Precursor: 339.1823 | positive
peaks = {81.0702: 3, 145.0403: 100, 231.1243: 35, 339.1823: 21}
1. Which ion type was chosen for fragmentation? [M+H]+
2. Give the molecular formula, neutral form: C19H22N4O2
3. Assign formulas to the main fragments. 231.1243 C12H15N4O+; 145.0403 C8H5N2O+
4. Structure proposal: O=C(c1ccc2[nH]cnc2c1)N1CCN(C(=O)C2CC=CCC2)CC1
5. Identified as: 5-[4-(cyclohex-3-ene-1-carbonyl)piperazine-1-carbonyl]-1H-1,3-benzodiazole
6. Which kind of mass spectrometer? Bruker timsTOF Pro 2
7. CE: 20 eV
8. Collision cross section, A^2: 189.2
